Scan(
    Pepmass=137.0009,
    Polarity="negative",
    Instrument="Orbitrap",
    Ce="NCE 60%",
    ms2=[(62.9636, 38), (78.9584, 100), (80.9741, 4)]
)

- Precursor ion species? [M-H]-
- Which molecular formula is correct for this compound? C3H7O4P
- Assign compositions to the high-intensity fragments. 80.9741 H2O3P-, 78.9584 O3P-, 62.9636 O2P-
- Mass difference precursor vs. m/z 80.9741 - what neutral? C3H4O
- Anything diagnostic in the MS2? 78.9584 = metaphosphate
- DBE: 1
- Compound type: Organic phosphonic acids and derivatives / Organic phosphonic acids
- Name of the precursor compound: Fosfomycin
- Please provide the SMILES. CC1OC1P(=O)(O)O
- Natural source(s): Streptomyces wedmorensis, Streptomyces fradiae, Pseudomonas syringae, Streptomyces viridiflavus, among others
